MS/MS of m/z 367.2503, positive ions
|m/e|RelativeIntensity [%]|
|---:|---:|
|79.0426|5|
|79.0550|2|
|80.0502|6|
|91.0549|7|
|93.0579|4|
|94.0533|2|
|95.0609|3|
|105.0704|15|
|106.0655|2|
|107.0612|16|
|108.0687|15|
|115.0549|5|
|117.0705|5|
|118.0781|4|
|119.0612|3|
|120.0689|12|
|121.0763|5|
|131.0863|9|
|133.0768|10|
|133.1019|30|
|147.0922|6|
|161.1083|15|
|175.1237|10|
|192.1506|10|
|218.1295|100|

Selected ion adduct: [M+H]+
Molecular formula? C22H30N4O
Substructure-indicative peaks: 91.0549 = benzyl/tropylium
Functional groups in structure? urea, benzene ring, pyridine, piperidine
Structural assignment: Cc1ccc(C(C)NC(=O)NCC2CCN(c3ccncc3)CC2)c(C)c1
Instrument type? Bruker timsTOF Pro 2
Which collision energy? 60 eV
Collision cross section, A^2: 191.1
